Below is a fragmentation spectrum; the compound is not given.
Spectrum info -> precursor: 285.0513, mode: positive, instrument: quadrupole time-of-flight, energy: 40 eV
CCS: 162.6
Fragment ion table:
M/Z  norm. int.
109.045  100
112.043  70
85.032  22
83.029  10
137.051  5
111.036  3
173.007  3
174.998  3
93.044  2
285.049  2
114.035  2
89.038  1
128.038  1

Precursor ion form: [M+H]+. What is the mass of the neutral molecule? 284.0431. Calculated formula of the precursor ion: C12H11F2N2O2S+. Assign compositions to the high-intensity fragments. 111.036 C5H4FN2+; 109.045 C7H6F+. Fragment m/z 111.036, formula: C5H4FN2+. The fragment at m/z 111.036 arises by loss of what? C7H7FO2S. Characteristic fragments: 109.045 = fluorobenzyl. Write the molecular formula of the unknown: C12H10F2N2O2S. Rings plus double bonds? 8. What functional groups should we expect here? aniline nitrogen; sulfonamide; benzene ring; pyridine; aryl fluoride. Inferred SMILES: N(c1ccncc1F)S(=O)(=O)c1ccc(F)c(C)c1. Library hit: 4-fluoro-N-(3-fluoropyridin-4-yl)-3-methylbenzene-1-sulfonamide.
